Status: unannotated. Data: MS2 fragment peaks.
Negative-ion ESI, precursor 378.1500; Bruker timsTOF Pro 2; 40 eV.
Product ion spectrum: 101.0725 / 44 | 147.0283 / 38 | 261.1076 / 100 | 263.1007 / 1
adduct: [M+HCOO]-
formula: C17H23N3O2S
smiles: CCNC(=O)NC(C)(C)C(=O)NCCc1csc2ccccc12
